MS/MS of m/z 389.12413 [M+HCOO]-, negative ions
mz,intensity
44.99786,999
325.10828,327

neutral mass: 344.1260
candidate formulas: C19H20O6 (-0.2 ppm), C11H24N2O8S (+1.7 ppm), C12H26ClN2O5P (-2.5 ppm), C14H29ClO3S2 (+3.7 ppm); 40 CHNOPSFCl formulas within 5 ppm
formula: C19H20O6
class: Gamma butyrolactones
name: Teuflidin
smiles: CC1CC2OC(=O)C3=C2C(CCC3O)C12CC(c1ccoc1)OC2=O
reported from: Teucrium divaricatum, Teucrium webbianum, Teucrium flavum
instrument: Orbitrap ID-X
collision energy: 20% (normalized)
